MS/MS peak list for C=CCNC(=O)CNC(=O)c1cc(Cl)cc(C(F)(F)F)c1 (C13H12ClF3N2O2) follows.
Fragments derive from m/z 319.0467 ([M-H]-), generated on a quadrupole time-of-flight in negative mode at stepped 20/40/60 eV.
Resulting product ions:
S, > 30 %: 319.0495 [C13H11ClF3N2O2-], 139.0514 [C6H7N2O2-]. M, 5–30 %: 218.0015, 111.0557 [C5H7N2O-].
CCS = 176.2
